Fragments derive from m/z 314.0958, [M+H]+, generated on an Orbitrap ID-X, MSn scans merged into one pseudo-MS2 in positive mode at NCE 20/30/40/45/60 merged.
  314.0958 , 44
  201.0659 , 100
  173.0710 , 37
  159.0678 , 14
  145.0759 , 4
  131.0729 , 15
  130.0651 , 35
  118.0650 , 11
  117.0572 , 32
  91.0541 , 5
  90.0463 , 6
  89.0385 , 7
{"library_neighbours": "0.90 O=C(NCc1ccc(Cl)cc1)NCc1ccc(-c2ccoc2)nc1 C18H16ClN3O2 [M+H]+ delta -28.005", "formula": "C16H15N3O2S", "fragments": "201.0659 C11H9N2O2+; 173.0710 C10H9N2O+; 159.0678 C10H9NO+; 145.0759 C9H9N2+; 131.0729 C9H9N+; 130.0651 C9H8N+; 118.0650 C8H8N+; 117.0572 C8H7N+", "smiles": "O=C(NCc1ccnc(-c2ccco2)c1)NCc1cccs1"}
